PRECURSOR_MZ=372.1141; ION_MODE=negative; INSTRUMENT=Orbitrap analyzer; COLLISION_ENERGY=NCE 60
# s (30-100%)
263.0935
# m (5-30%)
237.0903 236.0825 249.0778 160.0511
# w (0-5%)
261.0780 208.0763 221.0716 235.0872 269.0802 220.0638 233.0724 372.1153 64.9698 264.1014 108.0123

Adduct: [M-H]-. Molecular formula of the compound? C17H19N5O3S. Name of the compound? N~6~,N~6~-DIMETHYL-9-OXO-2-PHENYL-5,7,8,9-TETRAHYDROPYRAZOLO[1,5-A]PYRIDO[3,4-D]PYRIMIDINE-6(1H)-SULFONAMIDE. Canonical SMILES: CN(C)S(=O)(=O)N1CCc2c(nc3cc(-c4ccccc4)[nH]n3c2=O)C1.
